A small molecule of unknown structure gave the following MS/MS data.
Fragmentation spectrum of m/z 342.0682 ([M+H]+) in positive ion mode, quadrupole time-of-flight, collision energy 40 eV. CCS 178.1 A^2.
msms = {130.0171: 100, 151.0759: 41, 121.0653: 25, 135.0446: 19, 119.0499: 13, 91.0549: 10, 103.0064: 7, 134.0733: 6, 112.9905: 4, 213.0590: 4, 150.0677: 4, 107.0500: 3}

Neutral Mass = 341.0601
Precursor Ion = C14H17ClN3O3S+
Fragments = 213.0590 C10H13O3S+, 130.0171 C4H5ClN3+, 112.9905 C4H2ClN2+, 91.0549 C7H7+
Diagnostic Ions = 91.0549 = benzyl/tropylium
Formula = C14H16ClN3O3S
Rdbe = 8
Groups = methoxy, aniline nitrogen, benzene ring, pyrimidine, aryl chloride
Smiles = COc1cc(C(C)Nc2ncc(Cl)cn2)ccc1S(C)(=O)=O
